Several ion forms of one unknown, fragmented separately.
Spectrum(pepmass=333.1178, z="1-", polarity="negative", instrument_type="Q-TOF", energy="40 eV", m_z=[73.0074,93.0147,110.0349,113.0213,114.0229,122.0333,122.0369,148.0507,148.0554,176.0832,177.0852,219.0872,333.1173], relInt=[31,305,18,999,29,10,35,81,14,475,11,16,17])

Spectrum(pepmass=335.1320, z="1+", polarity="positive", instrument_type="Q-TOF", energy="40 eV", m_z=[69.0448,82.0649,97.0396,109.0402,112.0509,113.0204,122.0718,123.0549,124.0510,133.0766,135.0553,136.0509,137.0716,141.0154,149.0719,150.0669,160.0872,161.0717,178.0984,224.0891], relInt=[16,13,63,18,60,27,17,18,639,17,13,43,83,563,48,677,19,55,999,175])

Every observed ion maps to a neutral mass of 334.1251 from 333.1178 as [M-H]-; 334.1247 from 335.1320 as [M+H]+.
1. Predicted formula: C16H16F2N4O2
2. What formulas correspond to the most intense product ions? from the [M+H]+ precursor, 224.0891 C12H12F2NO+, 141.0154 C7H3F2O+, 124.0510 C5H6N3O+, 112.0509 C4H6N3O+, 97.0396 C4H5N2O+
3. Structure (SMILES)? O=C(NC1CCCN(c2ncc[nH]c2=O)C1)c1cccc(F)c1F
4. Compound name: 2,3-difluoro-N-[1-(3-oxo-3,4-dihydropyrazin-2-yl)piperidin-3-yl]benzamide
